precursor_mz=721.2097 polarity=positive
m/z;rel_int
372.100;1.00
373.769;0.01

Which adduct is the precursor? [2M+Na]+. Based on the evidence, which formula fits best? C16H19N3O4S. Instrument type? Bruker timsTOF Pro 2. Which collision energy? 20 eV. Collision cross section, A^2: 271.2.
